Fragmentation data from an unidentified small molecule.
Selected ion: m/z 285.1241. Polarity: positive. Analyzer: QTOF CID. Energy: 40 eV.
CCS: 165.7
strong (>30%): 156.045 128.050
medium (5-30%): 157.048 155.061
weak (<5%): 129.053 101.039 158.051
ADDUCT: [M+H]+
NEUTRAL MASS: 284.1161
PRECURSOR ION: C16H17N2O3+
FRAGMENTS: 156.045 C10H6NO+, 155.061 C10H7N2+, 128.050 C9H6N+
FORMULA: C16H16N2O3
RDBE: 10
GROUPS: carboxylic acid; amide; benzene ring; pyridine
SMILES: c1(C(=O)NC2(C(=O)O)CCCC2)cccc2cccnc12
